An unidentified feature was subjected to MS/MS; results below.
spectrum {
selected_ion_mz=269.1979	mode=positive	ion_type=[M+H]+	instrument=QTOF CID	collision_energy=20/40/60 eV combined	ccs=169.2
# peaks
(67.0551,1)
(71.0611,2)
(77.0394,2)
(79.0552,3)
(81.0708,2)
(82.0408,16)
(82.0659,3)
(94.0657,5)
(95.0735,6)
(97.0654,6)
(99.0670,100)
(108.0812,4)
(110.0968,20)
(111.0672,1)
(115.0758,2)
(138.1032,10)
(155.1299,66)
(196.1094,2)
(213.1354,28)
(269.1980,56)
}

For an [M+H]+ ion, the uncharged species has mass 269.1979 - 1.0073 = 268.1906 Da.
With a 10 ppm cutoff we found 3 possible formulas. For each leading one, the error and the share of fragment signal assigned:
C10H25FN4O3 -1.7 ppm, 2%
C13H24N4O2 +2.6 ppm, 89%
C8H25ClN8 +5.8 ppm, 0%
Top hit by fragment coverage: C13H24N4O2 [+2.6 ppm, RDBE 4]
Fragment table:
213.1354 C9H17N4O2+, loss of butene (C4H8)
155.1299 C7H15N4+, loss of C6H10O2
138.1032 C7H12N3+, loss of C6H13NO2
110.0968 C7H12N+, loss of C6H13N3O2
99.0670 C3H7N4+, loss of C10H18O2
97.0654 C6H9O+, loss of C7H16N4O
95.0735 C6H9N+, loss of C7H16N3O2
94.0657 C6H8N+, loss of C7H17N3O2
82.0408 C3H4N3+, loss of C10H21NO2
The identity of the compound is CC(C)(C)n1cc(CNC2(CO)CCOCC2)nn1, formula C13H24N4O2.
